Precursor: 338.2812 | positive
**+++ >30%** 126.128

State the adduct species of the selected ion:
[M+H]+
What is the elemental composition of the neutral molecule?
C19H35N3O2
Structure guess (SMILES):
CC(C)(C(=O)N1CCCC(CN2CCOCC2)C1)N1CCCCC1
Record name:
2-methyl-1-[(3R)-3-[(morpholin-4-yl)methyl]piperidin-1-yl]-2-(piperidin-1-yl)propan-1-one
MS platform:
Bruker timsTOF Pro 2
CE:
40 eV
Collision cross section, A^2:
185.3
